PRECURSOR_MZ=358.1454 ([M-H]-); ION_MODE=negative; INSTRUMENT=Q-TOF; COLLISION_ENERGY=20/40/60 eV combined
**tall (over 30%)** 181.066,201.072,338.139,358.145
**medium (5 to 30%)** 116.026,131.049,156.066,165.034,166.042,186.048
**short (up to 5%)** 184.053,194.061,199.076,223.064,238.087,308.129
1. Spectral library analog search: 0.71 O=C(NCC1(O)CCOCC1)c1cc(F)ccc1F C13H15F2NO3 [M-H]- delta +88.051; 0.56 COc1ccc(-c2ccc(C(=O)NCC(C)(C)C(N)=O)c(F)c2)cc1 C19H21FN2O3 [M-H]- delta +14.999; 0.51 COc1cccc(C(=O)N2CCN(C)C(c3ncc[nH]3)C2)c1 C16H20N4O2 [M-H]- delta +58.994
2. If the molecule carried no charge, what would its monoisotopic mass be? 359.1533
3. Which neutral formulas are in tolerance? C17H27Cl2N3O (-1.2 ppm), C20H22FNO4 (-1.7 ppm), C16H18FN7O2 (+5.8 ppm), C12H29N3O5S2 (-6.1 ppm); 65 CHNOPSFCl formulas within 10 ppm
4. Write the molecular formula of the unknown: C20H22FNO4
5. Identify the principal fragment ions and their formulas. 338.139 C20H20NO4-; 308.129 C19H18NO3-; 201.072 C13H10FO-; 186.048 C12H7FO-; 181.066 C13H9O-; 166.042 C12H6O-; 165.034 C12H5O-; 156.066 C7H10NO3-
6. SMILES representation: COc1ccc(-c2ccc(C(=O)NCC3(O)CCOCC3)c(F)c2)cc1
7. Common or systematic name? 3-fluoro-N-[(4-hydroxyoxan-4-yl)methyl]-4'-methoxy-[1,1'-biphenyl]-4-carboxamide
